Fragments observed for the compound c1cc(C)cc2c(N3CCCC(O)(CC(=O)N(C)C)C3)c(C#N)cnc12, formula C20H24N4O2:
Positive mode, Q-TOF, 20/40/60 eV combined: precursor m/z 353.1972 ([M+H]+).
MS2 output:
353.1977 : 100
335.1870 : 53
290.1288 : 33
266.1293 : 29
262.1340 : 17
247.1115 : 6
196.0875 : 29
184.0877 : 8
181.0639 : 19
169.0764 : 5
167.1186 : 4
152.1072 : 69
124.1123 : 5
111.0681 : 4
79.0544 : 4
72.0444 : 28
Collision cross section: 185.2
